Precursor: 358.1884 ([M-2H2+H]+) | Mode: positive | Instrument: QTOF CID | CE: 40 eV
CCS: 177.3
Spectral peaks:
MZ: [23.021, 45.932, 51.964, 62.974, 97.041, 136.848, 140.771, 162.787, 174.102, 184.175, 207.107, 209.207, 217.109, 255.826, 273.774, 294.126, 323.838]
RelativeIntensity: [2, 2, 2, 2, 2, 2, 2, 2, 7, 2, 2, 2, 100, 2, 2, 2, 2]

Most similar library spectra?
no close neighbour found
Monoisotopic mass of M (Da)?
361.2114
Predicted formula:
C18H27N5O3
Q: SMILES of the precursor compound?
Cc1cc(CNC(=O)N2CCCC(C)(C(=O)O)C2)nc(N2CCCC2)n1
